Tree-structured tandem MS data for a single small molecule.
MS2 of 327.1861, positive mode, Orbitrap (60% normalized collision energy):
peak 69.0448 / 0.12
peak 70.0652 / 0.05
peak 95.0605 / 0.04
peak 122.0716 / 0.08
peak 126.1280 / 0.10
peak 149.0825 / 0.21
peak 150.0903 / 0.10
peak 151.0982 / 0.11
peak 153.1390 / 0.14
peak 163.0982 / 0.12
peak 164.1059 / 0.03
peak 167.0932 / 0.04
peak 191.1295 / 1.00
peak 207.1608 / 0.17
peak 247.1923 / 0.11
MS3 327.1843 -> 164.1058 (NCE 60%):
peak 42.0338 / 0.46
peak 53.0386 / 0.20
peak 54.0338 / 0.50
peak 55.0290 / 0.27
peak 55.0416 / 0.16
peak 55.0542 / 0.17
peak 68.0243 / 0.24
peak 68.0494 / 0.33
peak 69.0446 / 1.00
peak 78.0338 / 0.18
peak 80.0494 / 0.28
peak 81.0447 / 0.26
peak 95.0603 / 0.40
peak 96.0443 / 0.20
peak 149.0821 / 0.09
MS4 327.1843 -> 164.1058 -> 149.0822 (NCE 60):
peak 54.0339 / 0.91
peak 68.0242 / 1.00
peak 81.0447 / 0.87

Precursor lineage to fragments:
C15H27N4O2S+ -(C7H15O2S)-> C8H12N4+ -(CH3)-> C7H9N4+
{"adduct": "[M+H]+", "formula": "C15H26N4O2S", "smiles": "C=CCn1c(CS(C)(=O)=O)nnc1N1CCC(C(C)(C)C)C1"}
